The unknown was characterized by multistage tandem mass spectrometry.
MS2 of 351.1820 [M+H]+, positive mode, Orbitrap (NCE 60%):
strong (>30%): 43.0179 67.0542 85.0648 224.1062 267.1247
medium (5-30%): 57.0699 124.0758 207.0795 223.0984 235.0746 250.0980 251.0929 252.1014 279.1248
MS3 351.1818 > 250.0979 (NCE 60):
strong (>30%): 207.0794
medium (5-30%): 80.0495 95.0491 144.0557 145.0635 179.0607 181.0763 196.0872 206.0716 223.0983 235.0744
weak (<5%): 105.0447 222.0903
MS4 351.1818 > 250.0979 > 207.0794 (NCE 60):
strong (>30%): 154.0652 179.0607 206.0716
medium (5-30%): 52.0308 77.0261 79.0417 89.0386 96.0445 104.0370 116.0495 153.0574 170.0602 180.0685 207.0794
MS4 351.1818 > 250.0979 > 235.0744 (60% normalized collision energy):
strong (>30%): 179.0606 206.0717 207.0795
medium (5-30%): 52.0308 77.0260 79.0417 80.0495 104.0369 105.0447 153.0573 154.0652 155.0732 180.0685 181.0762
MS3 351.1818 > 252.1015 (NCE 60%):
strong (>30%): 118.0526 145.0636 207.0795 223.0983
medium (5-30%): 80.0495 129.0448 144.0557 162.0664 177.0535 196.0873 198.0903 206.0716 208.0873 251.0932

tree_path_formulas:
C20H23N4O2+ -(C5H11NO)-> C15H12N3O+ -(CH3)-> C14H9N3O+
Formula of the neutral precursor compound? C20H22N4O2. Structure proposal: COc1cccc(Nc2nc(NCC3CCCO3)c3ccccc3n2)c1.
